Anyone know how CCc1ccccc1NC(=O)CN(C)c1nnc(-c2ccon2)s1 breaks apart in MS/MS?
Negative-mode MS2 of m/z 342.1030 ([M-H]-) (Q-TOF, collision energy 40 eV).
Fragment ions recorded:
68.013[40]
70.982[24]
97.995[29]
136.992[17]
145.077[35]
151.008[25]
152.017[11]
216.115[100]
CCS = 207.3
